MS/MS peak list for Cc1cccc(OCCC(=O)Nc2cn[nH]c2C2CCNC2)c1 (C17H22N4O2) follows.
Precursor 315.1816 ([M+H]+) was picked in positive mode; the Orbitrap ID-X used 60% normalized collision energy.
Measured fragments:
80.049 <25>
91.054 <45>
93.070 <32>
97.076 <28>
107.060 <20>
109.064 <47>
119.060 <28>
121.064 <86>
124.087 <100>
136.087 <25>
148.074 <29>
153.113 <25>
